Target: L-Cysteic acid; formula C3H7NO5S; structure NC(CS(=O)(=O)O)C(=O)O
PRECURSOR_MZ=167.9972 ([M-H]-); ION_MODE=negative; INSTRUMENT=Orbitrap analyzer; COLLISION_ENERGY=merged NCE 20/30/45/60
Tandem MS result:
167.9971 : 100, 150.9703 : 30, 86.0244 : 10,
80.9648 : 88, 71.0135 : 35
